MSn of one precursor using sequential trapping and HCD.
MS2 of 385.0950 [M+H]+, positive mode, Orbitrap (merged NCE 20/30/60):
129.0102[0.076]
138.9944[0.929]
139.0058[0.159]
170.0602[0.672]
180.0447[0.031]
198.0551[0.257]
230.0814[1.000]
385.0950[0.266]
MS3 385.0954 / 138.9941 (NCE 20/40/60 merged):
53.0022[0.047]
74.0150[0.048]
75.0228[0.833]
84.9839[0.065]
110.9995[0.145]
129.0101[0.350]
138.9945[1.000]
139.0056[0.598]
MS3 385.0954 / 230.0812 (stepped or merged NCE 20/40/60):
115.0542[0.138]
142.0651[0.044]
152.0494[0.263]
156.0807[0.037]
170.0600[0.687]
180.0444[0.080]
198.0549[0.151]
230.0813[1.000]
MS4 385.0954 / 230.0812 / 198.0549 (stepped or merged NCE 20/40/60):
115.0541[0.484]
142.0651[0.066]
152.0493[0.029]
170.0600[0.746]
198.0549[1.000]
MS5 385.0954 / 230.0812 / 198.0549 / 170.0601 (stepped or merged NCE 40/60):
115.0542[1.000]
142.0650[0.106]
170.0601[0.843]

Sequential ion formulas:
C20H18ClN2O4+, minus C13H14N2O3 gives C7H4ClO+
C20H18ClN2O4+, minus C7H6ClNO gives C13H12NO3+, minus CH4O gives C12H8NO2+, minus CO gives C11H8NO+
FORMULA: C20H17ClN2O4
NAME: Rebamipide methyl ester
SMILES: COC(=O)C(Cc1cc(=O)[nH]c2ccccc12)NC(=O)c1ccc(Cl)cc1
